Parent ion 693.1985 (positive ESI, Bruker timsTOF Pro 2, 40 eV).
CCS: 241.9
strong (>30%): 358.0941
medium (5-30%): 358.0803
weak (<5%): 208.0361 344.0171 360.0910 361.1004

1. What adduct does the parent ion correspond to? [2M+Na]+
2. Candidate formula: C14H17N5O3S
3. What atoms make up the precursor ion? C28H34N10NaO6S2+
4. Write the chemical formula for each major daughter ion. 358.0941 C14H17N5NaO3S+
5. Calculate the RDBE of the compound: 9
